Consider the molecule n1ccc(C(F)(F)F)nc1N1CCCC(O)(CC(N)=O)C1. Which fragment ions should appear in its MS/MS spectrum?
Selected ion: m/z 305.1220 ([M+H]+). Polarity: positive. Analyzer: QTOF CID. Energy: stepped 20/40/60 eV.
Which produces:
242.0910 999 C11H11F3N3+
287.1118 302 C12H14F3N4O+
176.0440 166 C6H5F3N3+
305.1230 158 C12H16F3N4O2+
270.0856 123 C12H11F3N3O+
226.0596 48 C10H7F3N3+
164.0439 45 C5H5F3N3+
144.0375 39
